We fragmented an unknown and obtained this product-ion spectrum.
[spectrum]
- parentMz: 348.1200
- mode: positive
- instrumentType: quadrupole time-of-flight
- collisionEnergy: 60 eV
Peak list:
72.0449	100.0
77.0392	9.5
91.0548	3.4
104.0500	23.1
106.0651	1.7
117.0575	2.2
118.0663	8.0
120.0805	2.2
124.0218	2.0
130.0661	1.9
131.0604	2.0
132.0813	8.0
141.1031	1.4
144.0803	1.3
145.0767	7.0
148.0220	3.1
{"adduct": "[M+H]+", "formula": "C14H19F2N3O3S", "smiles": "CN(C)C(=O)N1CCN(c2ccccc2S(=O)(=O)C(F)F)CC1"}
